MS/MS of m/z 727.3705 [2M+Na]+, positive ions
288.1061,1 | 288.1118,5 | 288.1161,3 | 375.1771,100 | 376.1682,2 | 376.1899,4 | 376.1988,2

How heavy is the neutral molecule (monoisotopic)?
352.1899
What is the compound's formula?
C20H24N4O2
Key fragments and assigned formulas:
288.1118 C16H15N3NaO+
Notes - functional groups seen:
amide; alcohol; nitrile; benzene ring; pyridine; piperidine
Connectivity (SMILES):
Cc1ccc2ncc(C#N)c(N3CCCC(O)(CC(=O)N(C)C)C3)c2c1
MS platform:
Bruker timsTOF Pro 2
Energy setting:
stepped 20/40/60 eV
